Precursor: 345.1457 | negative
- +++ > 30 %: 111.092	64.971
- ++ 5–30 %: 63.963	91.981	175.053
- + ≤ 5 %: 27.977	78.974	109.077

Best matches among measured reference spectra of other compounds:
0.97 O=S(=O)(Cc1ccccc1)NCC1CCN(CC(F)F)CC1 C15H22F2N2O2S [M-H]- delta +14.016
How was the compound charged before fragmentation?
[M-H]-
Formulas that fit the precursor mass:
C16H24F2N2O2S (+0.9 ppm), C12H23N6O4P (+3.3 ppm), C16H19FN6O2 (-6.9 ppm), C18H22F4O2 (-7.6 ppm); 68 CHNOPSFCl formulas within 10 ppm
Neutral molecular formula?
C16H24F2N2O2S
Write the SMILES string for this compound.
Cc1cccc(CS(=O)(=O)NCC2CCN(CC(F)F)CC2)c1
Instrument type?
Bruker timsTOF Pro 2
Collision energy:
60 eV
Collision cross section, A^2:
185.7
